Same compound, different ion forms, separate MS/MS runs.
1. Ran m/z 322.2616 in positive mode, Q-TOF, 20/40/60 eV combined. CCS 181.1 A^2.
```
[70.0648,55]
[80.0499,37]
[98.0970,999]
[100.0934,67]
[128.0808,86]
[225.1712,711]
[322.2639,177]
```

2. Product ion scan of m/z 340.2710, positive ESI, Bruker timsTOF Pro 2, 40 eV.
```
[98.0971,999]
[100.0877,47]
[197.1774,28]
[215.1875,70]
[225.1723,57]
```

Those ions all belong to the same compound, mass 339.2649 from 322.2616 as [M+H-H2O]+, 339.2637 from 340.2710 as [M+H]+.
- Proposed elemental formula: C17H33N5O2
- Can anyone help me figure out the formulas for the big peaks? from the [M+H]+ precursor, 225.1723 C11H21N4O+, 215.1875 C10H23N4O+, 100.0877 C4H10N3+, 98.0971 C6H12N+
- What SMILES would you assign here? CC1(C(=O)NCC(CN)NC(=O)C2(C)CCCCN2)CCCCN1
